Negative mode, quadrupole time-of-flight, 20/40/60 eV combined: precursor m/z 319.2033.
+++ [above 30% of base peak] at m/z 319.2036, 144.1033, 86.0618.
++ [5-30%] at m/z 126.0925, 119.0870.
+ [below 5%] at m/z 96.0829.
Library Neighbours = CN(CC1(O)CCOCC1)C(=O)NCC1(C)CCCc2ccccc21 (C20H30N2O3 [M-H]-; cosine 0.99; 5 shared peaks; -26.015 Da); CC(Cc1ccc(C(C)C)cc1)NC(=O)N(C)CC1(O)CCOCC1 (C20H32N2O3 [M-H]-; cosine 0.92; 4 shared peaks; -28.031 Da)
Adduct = [M-H]-
Neutral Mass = 320.2100
Candidate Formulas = C11H28N8OS (-0.3 ppm), C18H28N2O3 (+1.8 ppm), C13H29ClN6O (+4.5 ppm); 15 CHNOPSFCl formulas within 10 ppm
Formula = C18H28N2O3
Smiles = c1ccc(C)c(CCNC(=O)N(C)CC2(O)CCOCC2)c1C
